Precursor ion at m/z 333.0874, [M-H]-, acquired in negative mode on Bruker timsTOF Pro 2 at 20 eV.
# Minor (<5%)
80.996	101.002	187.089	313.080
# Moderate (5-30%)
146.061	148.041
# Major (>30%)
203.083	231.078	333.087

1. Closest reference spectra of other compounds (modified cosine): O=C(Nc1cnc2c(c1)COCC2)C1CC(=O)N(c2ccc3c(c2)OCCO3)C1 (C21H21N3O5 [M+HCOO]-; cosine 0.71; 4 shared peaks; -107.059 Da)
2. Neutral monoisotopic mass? 334.0941
3. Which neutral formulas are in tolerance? C14H14F4N2O3 (+1.9 ppm), C10H16FN6O4P (-2.4 ppm), C15H10N8O2 (+6.0 ppm), C9H21ClFN4O4P (-7.8 ppm); 91 CHNOPSFCl formulas within 10 ppm
4. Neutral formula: C14H14F4N2O3
5. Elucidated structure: O1CC(=O)N(CCCNC(=O)C(F)(F)C(F)F)c2ccccc21
